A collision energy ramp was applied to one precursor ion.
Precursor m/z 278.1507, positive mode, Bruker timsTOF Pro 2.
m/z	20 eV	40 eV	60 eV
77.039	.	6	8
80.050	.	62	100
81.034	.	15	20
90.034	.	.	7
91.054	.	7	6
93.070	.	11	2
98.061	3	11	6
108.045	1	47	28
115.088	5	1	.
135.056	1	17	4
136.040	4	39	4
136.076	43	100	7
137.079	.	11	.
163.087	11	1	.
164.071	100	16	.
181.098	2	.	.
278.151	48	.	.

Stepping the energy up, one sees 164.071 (C9H10NO2+) lose its lead to 80.050 (C5H6N+).
1. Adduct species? [M+H]+
2. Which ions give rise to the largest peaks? 164.071 C9H10NO2+, 163.087 C9H11N2O+, 136.076 C8H10NO+, 136.040 C7H6NO2+, 135.056 C7H7N2O+, 108.045 C6H6NO+, 98.061 C5H8NO+, 81.034 C5H5O+
3. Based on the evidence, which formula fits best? C14H19N3O3
4. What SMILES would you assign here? CCOc1cccc(CC(=O)NC2(C)CCNC2=O)n1
